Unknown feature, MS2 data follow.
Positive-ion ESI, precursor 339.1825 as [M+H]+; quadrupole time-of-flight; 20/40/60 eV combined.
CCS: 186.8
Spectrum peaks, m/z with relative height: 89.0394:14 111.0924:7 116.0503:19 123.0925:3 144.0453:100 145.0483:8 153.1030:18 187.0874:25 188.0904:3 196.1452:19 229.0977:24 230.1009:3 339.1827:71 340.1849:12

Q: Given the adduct [M+H]+, what is the neutral mass? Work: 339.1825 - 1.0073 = 338.1752 Da.
10 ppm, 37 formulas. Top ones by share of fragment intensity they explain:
C19H22N4O2 +2.8 ppm, 90%
C14H23ClN8 +5.3 ppm, 83%
C16H26N4O2S -7.2 ppm, 82%
C12H19FN10O +7.4 ppm, 90%
Result: C19H22N4O2 (+2.8 ppm, RDBE 11). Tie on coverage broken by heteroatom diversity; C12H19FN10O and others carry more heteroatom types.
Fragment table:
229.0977 C13H13N2O2+, loss of C6H10N2
196.1452 C10H18N3O+, loss of C9H5NO
187.0874 C11H11N2O+, loss of C8H12N2O
153.1030 C8H13N2O+, loss of C11H10N2O
144.0453 C9H6NO+, loss of C10H17N3O
116.0503 C8H6N+, loss of C11H17N3O2
111.0924 C6H11N2+, loss of C13H12N2O2
Substructures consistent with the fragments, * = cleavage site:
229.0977 *C1COCCN1C(=O)c1cc2ccccc2[nH]1
196.1452 *N1CCOCC1c1c(C)nn(C)c1C
187.0874 *CCN(*)C(=O)c1cc2ccccc2[nH]1
153.1030 *OCC(*)c1c(C)nn(C)c1C
Record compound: 2-[3-(1,3,5-trimethyl-1H-pyrazol-4-yl)morpholine-4-carbonyl]-1H-indole [C19H22N4O2] Cc1nn(C)c(C)c1C1COCCN1C(=O)c1cc2ccccc2[nH]1
